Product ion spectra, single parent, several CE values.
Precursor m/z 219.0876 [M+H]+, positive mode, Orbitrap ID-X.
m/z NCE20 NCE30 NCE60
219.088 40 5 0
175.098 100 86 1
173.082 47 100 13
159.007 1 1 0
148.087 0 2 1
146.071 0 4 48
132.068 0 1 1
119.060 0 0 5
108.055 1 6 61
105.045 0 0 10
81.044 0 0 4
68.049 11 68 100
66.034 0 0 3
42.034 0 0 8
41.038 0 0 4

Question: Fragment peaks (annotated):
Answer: 175.098 C9H11N4+, 173.082 C9H9N4+, 105.045 C6H5N2+
Question: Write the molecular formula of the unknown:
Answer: C10H10N4O2
Question: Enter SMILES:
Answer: Cc1cnc(-c2ccn(C)n2)nc1C(=O)O
